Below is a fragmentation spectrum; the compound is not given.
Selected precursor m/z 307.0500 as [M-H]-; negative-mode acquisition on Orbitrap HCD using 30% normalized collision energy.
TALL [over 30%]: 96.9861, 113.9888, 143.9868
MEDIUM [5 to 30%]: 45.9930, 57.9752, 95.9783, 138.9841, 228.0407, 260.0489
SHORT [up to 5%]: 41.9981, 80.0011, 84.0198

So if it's [M-H]-, the molecule itself is 307.0500 + 1.0073 = 308.0573 Da.
36 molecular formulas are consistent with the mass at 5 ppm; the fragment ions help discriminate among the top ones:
C11H14ClFN2O5 -0.8 ppm, 92%
C12H12N4O4S -2.1 ppm, 100%
C7H12F4N4O3S +2.1 ppm, 93%
Given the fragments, C12H12N4O4S is the most plausible formula (-2.1 ppm; RDBE 9).
Product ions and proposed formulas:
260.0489 C12H10N3O2S-, loss of HNO2
143.9868 C3H2N3O2S-, loss of C9H9NO2
138.9841 C4HN3OS-, loss of C8H10NO3
113.9888 C3H2N2OS-, loss of C9H9N2O3
96.9861 C3HN2S-, loss of C9H10N2O4
95.9783 C3N2S-, loss of C9H11N2O4
45.9930 NO2-, loss of C12H11N3O2S
Substructures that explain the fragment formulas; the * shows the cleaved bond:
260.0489 *c1cnc(NC(=O)NCc2ccc(OC)cc2)s1
143.9868 *Nc1ncc([N+](=O)[O-])s1
138.9841 *NC(=O)Nc1ncc(*)s1
113.9888 *c1ncc([N+](*)=O)s1
Everything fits AR-A014418, C12H12N4O4S, SMILES COc1ccc(CNC(=O)Nc2ncc([N+](=O)[O-])s2)cc1.
What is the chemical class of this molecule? Organoheterocyclic compounds > Azoles > Thiazoles
